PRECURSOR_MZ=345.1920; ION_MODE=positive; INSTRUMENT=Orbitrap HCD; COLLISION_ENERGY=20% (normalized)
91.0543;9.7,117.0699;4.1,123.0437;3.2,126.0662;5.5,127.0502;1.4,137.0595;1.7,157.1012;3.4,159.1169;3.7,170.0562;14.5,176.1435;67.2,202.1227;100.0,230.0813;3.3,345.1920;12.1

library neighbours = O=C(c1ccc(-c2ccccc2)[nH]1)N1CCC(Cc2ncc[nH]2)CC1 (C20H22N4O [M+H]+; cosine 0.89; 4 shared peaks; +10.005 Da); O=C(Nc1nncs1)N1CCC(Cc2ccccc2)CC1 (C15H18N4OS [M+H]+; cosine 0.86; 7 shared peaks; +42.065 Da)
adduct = [M+H]+
formula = C18H24N4O3
precursor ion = C18H25N4O3+
fragments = 202.1227 C13H16NO+, 176.1435 C12H18N+, 170.0562 C6H8N3O3+
diagnostic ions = 91.0543 = benzyl/tropylium
rdbe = 9
groups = imide; urea; benzene ring; piperidine
smiles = O=C(NCCN1C(=O)CNC1=O)N1CCC(Cc2ccccc2)CC1
